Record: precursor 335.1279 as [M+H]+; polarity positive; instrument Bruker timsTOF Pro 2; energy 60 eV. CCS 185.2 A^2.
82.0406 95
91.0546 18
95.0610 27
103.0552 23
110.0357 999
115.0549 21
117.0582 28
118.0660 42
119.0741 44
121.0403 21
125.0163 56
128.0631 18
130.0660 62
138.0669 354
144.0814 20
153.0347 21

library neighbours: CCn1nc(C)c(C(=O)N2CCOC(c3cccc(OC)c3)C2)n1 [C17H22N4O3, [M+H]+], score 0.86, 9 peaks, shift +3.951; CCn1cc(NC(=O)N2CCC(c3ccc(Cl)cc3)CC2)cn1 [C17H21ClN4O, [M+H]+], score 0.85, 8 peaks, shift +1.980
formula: C16H19ClN4O2
fragments: 138.0669 C6H8N3O+; 130.0660 C9H8N+; 125.0163 C7H6Cl+; 119.0741 C8H9N+; 118.0660 C8H8N+; 110.0357 C4H4N3O+; 82.0406 C3H4N3+
diagnostic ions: 125.0163 = chlorobenzyl
smiles: CCn1cc(NC(=O)N2CCOC(c3cccc(Cl)c3)C2)cn1
